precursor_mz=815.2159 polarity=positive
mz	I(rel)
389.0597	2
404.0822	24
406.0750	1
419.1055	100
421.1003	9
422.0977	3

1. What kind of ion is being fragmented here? [2M+Na]+
2. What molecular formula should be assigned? C21H20N2O4S
3. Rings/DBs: 13
4. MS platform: Bruker timsTOF Pro 2
5. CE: 60 eV
6. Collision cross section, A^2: 273.5
